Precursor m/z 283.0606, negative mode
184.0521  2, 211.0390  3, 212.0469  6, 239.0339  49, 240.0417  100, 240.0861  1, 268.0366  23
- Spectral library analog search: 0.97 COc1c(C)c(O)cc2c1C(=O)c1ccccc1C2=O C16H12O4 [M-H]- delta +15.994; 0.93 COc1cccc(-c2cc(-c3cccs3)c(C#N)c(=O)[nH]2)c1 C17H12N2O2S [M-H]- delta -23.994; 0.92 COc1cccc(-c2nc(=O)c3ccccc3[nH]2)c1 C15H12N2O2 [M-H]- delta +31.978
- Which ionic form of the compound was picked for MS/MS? [M-H]-
- Provide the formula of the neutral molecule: C16H12O5
- Peak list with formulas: 268.0366 C15H8O5-; 240.0417 C14H8O4-; 239.0339 C14H7O4-
- Groups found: ketone, phenol, methoxy, benzene ring
- Proposed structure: COc1c(O)c(C)cc2c1C(=O)c1c(O)cccc1C2=O
- Title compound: Obtusifolin
- Predominant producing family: Fabaceae
- Instrument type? Orbitrap ID-X
- CE: 60% (normalized)
